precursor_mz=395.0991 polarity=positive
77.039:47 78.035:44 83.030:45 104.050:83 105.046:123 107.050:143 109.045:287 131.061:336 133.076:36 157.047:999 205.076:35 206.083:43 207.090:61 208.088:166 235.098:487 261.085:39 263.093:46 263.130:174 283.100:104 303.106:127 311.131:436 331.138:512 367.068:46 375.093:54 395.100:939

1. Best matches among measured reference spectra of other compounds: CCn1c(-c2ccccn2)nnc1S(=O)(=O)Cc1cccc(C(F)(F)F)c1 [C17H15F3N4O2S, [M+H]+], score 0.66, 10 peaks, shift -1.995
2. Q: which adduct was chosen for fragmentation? [M+H]+
3. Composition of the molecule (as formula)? C17H16F2N4O3S
4. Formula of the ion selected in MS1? C17H17F2N4O3S+
5. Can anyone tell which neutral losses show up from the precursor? FH (hydrogen fluoride) to 375.093; C2H4 (ethylene) to 367.068
6. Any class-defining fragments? 77.039 = phenyl
7. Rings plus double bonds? 11
8. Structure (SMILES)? CCn1c(-c2ccccn2)nnc1S(=O)(=O)Cc1cccc(OC(F)F)c1
9. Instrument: Bruker timsTOF Pro 2
10. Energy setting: stepped 20/40/60 eV
11. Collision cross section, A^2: 175.8
